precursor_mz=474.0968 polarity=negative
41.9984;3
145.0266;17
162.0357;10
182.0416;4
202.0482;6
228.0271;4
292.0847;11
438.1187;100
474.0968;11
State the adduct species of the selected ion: [M+Cl]-
Calculate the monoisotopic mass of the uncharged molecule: 439.1274
Formulas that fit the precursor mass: C21H21ClF3N3O2 (-0.1 ppm), C17H27Cl2N3O6 (-0.7 ppm), C18H18N9O3P (+0.9 ppm), C14H27ClFNO11 (+3.9 ppm); 117 CHNOPSFCl formulas within 5 ppm
Which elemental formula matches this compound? C21H21ClF3N3O2
Compound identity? CCR2 antagonist 4
What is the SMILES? O=C(CNC(=O)c1cccc(C(F)(F)F)c1)NC1CCN(Cc2ccc(Cl)cc2)C1
Instrument: Orbitrap ID-X, MSn scans merged into one pseudo-MS2
CE: NCE 20/30/40/60 merged
